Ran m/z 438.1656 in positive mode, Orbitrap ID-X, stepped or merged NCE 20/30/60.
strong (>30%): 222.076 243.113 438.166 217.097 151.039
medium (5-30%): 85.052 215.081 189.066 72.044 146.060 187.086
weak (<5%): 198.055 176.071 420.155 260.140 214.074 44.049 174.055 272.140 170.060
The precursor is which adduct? [M+H]+
Anyone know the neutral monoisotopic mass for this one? 437.1587
Elemental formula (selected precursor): C23H24N3O6+
Peak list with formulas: 243.113 C14H15N2O2+, 222.076 C11H12NO4+, 217.097 C12H13N2O2+
Annotate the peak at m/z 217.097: C12H13N2O2+
The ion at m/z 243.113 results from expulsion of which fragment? C9H9NO4
Based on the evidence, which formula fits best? C23H23N3O6
Total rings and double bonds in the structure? 14
Functional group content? amide, benzene ring
Structural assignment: CCOc1ccc(-c2ccc(=O)n(CCNC(=O)COc3ccc4c(c3)OCO4)n2)cc1
